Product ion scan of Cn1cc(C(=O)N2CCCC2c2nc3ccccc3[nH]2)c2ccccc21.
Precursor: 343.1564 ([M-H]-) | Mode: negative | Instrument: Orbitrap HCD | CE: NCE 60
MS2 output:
- above 30% of base peak: 157.0763 [C10H9N2-]
- 5-30%: 41.9980 [CNO-] 131.0607 [C8H7N2-] 169.0763 [C11H9N2-]
- below 5%: 156.0686 [C10H8N2-] 167.0607 [C11H7N2-]
